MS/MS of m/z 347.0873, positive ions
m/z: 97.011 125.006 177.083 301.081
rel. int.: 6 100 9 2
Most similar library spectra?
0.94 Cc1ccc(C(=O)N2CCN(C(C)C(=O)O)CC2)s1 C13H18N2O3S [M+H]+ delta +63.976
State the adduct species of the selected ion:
[M+H]+
Q: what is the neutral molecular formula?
C17H15FN2O3S
Precursor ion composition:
C17H16FN2O3S+
Inferred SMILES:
Cc1ccsc1C(=O)NC(Cc1c[nH]c2cc(F)ccc12)C(=O)O
Which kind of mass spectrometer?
Bruker timsTOF Pro 2
Which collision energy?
stepped 20/40/60 eV
